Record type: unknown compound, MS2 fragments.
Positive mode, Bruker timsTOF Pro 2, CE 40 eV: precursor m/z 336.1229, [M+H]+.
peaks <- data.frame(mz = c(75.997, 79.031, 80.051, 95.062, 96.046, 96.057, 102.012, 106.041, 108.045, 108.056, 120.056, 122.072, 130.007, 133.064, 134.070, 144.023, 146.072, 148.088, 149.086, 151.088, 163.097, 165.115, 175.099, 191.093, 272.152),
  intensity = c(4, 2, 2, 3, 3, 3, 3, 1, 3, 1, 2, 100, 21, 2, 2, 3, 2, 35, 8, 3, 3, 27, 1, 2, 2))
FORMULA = C15H18ClN5O2
SMILES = Cc1noc(Cl)c1CCC(=O)N1CCN(c2ncccn2)CC1
